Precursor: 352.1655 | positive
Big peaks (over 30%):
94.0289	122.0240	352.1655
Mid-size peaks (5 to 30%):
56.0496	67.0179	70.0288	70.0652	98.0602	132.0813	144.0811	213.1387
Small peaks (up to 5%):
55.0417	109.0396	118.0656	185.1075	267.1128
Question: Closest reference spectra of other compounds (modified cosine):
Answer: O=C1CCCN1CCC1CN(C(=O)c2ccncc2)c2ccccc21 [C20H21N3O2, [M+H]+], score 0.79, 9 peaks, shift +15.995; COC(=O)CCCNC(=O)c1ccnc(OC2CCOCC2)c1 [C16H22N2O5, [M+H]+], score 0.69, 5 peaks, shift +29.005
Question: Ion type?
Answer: [M+H]+
Question: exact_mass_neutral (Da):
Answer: 351.1583
Question: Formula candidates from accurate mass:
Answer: C20H21N3O3 (-0.2 ppm), C17H25ClF3NO (+1.6 ppm), C15H24F3N3OS (-2.8 ppm), C17H28ClF2NS (-4.8 ppm); 27 CHNOPSFCl formulas within 5 ppm
Question: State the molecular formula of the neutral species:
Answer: C20H21N3O3
Question: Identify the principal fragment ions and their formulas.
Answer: 213.1387 C14H17N2+, 122.0240 C6H4NO2+, 98.0602 C5H8NO+, 94.0289 C5H4NO+, 56.0496 C3H6N+
Question: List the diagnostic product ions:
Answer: 70.0652 = pyrrolinium (proline/pyrrolidine immonium)
Question: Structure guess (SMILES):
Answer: O=C1CCCN1CCC1CN(C(=O)c2cc[nH]c(=O)c2)c2ccccc21
Question: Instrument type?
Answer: Orbitrap ID-X, MSn scans merged into one pseudo-MS2
Question: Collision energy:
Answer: NCE 15/20/40/45/60 merged
